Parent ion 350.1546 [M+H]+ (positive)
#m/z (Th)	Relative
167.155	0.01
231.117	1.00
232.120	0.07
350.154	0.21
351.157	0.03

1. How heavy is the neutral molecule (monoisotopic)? 349.1460
2. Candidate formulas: C22H20FNO2 (-1.4 ppm), C17H23N3O3S (+3.8 ppm), C15H25FNO5P (+5.4 ppm), C12H24ClN7OS (+6.2 ppm), C11H24N7O2PS (+6.7 ppm); 58 CHNOPSFCl formulas within 10 ppm
3. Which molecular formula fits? C17H23N3O3S
4. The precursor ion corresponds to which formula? C17H24N3O3S+
5. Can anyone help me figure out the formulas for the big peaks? 231.117 C10H19N2O2S+
6. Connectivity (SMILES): o1c(C(C)N2CCN(C3CCS(=O)(=O)C3)CC2)nc2ccccc12
7. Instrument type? Bruker timsTOF Pro 2
8. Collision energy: 20 eV
9. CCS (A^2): 182.8
